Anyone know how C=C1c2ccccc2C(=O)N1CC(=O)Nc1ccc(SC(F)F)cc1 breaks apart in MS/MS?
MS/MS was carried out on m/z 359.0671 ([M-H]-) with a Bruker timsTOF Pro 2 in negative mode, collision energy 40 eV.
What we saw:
122.0074, 5 C6H4NS-
123.0152, 22 C6H5NS-
144.0452, 8 C9H6NO-
150.0020, 100 C7H4NOS-
158.0611, 2 C10H8NO-
174.0199, 5 C7H6F2NS-
